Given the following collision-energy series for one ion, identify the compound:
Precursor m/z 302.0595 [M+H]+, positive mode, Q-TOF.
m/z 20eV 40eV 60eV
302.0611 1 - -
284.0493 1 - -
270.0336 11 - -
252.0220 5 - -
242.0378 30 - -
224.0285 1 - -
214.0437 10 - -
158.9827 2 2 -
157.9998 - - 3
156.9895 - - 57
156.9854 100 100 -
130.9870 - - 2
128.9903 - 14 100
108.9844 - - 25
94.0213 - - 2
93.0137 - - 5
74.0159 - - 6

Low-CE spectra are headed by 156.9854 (C7H3ClFO+); high-CE spectra are headed by 128.9903 (C6H3ClF+).
Question: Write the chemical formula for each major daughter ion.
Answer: 270.0336 C12H10ClFNO3+, 242.0378 C11H10ClFNO2+, 156.9854 C7H3ClFO+, 128.9903 C6H3ClF+, 108.9844 C6H2Cl+
Question: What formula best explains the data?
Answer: C13H13ClFNO4
Question: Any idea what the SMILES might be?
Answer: COC(=O)C1(NC(=O)c2cccc(Cl)c2F)CC(O)C1
Question: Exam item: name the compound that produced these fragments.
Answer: methyl (1s,3s)-1-(3-chloro-2-fluorobenzamido)-3-hydroxycyclobutane-1-carboxylate
